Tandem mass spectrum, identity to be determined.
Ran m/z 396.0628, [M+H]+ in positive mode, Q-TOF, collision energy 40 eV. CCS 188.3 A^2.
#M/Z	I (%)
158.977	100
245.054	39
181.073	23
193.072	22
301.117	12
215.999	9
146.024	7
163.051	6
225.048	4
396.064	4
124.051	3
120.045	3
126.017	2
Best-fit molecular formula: C16H15Cl2N5O3. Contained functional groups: amide; benzene ring; imidazole; pyrimidine; aryl chloride. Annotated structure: Cn1c(=O)c2c(ncn2CC(=O)NCc2ccc(Cl)cc2Cl)n(C)c1=O.
